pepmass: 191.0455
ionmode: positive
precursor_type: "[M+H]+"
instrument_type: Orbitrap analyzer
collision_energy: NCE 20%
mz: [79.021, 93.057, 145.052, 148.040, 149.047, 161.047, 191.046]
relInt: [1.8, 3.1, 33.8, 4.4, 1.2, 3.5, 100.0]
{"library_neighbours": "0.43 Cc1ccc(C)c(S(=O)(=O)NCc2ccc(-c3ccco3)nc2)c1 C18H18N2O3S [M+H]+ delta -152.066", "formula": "C9H6N2O3", "neutral_losses": "NO2 (a nitro radical) to 145.052", "class": "Quinolines and derivatives / Nitroquinolines and derivatives", "smiles": "O=[N+]([O-])c1ccc(O)c2ncccc12", "name": "Nitroxoline"}
